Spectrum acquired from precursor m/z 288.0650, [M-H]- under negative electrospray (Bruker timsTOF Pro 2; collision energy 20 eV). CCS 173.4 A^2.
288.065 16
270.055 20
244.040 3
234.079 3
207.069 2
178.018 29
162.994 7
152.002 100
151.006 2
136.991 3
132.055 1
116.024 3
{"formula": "C13H12ClN5O", "fragments": "270.055 C13H9ClN5-, 178.018 C8H5ClN3-, 152.002 C6H3ClN3-, 116.024 C6H2N3-", "neutral_losses": "H2O (water) to 270.055", "name": "5-chloro-6-{[(1S,2R,3R)-3-hydroxy-2-(1H-pyrazol-1-yl)cyclobutyl]amino}pyridine-3-carbonitrile", "smiles": "N#Cc1cnc(NC2CC(O)C2n2cccn2)c(Cl)c1"}
